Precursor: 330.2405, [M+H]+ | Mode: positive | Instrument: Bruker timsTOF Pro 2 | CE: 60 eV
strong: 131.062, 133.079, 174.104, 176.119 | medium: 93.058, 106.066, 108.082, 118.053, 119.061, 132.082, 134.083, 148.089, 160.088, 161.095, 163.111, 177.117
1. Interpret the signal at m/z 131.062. C8H7N2+
2. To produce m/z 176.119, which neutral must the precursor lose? C7H14N4
3. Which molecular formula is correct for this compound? C17H27N7
4. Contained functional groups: tertiary amine; aniline nitrogen; pyrrolidine
5. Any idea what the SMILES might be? CC(C)Cn1ncnc1CN1CCCC1c1ccc(N(C)C)nn1
6. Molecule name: N,N-dimethyl-6-(1-{[1-(2-methylpropyl)-1H-1,2,4-triazol-5-yl]methyl}pyrrolidin-2-yl)pyridazin-3-amine
